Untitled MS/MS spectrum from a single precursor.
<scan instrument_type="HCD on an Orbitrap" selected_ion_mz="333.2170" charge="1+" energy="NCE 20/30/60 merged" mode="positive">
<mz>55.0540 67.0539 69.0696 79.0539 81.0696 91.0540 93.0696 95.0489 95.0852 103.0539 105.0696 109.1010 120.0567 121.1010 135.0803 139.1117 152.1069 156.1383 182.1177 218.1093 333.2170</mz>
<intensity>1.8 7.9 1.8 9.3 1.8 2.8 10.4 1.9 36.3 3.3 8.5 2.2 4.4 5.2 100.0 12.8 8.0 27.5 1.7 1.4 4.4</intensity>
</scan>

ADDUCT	[M+H]+
FRAGMENTS	156.1383 C9H18NO+, 152.1069 C9H14NO+, 139.1117 C9H15O+, 135.0803 C9H11O+, 105.0696 C8H9+, 95.0852 C7H11+, 93.0696 C7H9+, 79.0539 C6H7+
FORMULA	C19H28N2O3
RDBE	7
GROUPS	methoxy; urea; benzene ring
SMILES	COc1cc(CNC(=O)NC2CCCC23CCOCC3)ccc1C
